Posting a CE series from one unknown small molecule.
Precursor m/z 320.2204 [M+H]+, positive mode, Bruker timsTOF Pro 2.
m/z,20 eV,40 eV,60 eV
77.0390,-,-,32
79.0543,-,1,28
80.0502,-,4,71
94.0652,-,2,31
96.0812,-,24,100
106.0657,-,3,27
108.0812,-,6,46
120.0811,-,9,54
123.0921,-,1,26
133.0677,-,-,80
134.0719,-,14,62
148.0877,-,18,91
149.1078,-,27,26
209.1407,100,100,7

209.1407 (C10H17N4O+) is most intense at low collision energy but is overtaken by 96.0812 (C6H10N+) at high collision energy.
FRAGMENTS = 209.1407 C10H17N4O+; 148.0877 C8H10N3+; 134.0719 C7H8N3+; 96.0812 C6H10N+; 94.0652 C6H8N+; 80.0502 C5H6N+; 79.0543 C6H7+; 77.0390 C6H5+
FORMULA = C15H25N7O
SMILES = COCc1n[nH]c(C2CCCCN2Cc2ncnn2C(C)C)n1
NAME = 2-[3-(methoxymethyl)-1H-1,2,4-triazol-5-yl]-1-{[1-(propan-2-yl)-1H-1,2,4-triazol-5-yl]methyl}piperidine
